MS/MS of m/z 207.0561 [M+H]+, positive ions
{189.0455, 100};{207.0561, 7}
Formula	C10H7FN2O2
Groups	carboxylic acid, benzene ring, pyrazole, aryl fluoride
Smiles	O=C(O)c1c(F)cccc1-n1cccn1
Instrument	Orbitrap ID-X
Collision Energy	15% (normalized)
